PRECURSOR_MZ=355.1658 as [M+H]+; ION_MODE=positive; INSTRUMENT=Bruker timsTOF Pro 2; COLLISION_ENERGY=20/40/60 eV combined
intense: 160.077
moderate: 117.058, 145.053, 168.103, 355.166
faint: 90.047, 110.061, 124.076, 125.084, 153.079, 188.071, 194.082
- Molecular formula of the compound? C20H22N2O4
- What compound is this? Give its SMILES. COc1cc(OC)cc(N(C)C(=O)Cc2c[nH]c3ccc(OC)cc23)c1
- Putative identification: N-(3,5-dimethoxyphenyl)-2-(5-methoxy-1H-indol-3-yl)-N-methylacetamide
